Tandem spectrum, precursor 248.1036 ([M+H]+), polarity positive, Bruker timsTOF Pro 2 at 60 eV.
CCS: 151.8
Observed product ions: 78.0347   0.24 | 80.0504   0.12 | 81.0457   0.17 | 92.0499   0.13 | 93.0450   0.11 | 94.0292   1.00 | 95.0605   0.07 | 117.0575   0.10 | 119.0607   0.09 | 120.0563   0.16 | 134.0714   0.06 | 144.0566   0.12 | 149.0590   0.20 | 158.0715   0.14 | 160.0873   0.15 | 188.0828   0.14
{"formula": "C12H13N3O3", "name": "methyl 3-(furan-3-yl)-5H,6H,7H,8H-[1,2,4]triazolo[4,3-a]pyridine-6-carboxylate", "smiles": "COC(=O)C1CCc2nnc(-c3ccoc3)n2C1"}
